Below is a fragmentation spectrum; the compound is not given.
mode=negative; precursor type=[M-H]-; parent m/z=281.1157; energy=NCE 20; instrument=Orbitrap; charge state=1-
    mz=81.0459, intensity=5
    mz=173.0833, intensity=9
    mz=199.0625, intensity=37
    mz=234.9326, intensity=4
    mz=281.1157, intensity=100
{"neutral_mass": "282.1229", "fragments": "199.0625 C10H7N4O-; 173.0833 C9H9N4-; 81.0459 C4H5N2-", "formula": "C14H14N6O", "rdbe": "11", "groups": "amide, benzene ring, pyrazole", "smiles": "Cc1nc(-c2cccc(NC(=O)c3cnn(C)c3)c2)n[nH]1"}
